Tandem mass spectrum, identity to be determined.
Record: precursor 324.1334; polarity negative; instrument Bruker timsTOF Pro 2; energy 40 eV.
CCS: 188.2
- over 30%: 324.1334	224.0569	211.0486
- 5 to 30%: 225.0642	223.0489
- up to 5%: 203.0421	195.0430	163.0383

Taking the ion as [M-H]-, the neutral mass is 324.1334 + 1.0073 = 325.1407 Da.
Only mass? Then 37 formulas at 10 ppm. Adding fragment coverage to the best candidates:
C16H18F3N3O +1.5 ppm, 100%
C14H15N9O +2.2 ppm, 98%
C13H19N5O5 +6.3 ppm, 98%
Spectrum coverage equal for C16H18F3N3O and C14H15N9O. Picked C16H18F3N3O, +1.5 ppm, RDBE 8.
Formulas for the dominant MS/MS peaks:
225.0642 C11H8F3N2-, loss of C5H9NO
224.0569 C11H7F3N2-, loss of C5H10NO
223.0489 C11H6F3N2-, loss of C5H11NO
211.0486 C10H6F3N2-, loss of C6H11NO
Cleaved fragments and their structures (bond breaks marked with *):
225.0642 *Cc1c[nH]nc1-c1ccc(C(F)(F)F)cc1
224.0569 *Cc1c[nH]nc1-c1ccc(C(F)(F)F)cc1
223.0489 *Cc1c[nH]nc1-c1ccc(C(F)(F)F)cc1
211.0486 *c1c[nH]nc1-c1ccc(C(F)(F)F)cc1
Candidate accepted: OC1CCC(NCc2c[nH]nc2-c2ccc(C(F)(F)F)cc2)C1, C16H18F3N3O.
